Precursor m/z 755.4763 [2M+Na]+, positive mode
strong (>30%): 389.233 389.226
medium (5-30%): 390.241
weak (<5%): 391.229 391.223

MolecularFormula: C22H30N4O. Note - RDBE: 10. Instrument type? Bruker timsTOF Pro 2. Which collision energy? 40 eV. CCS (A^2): 288.5.
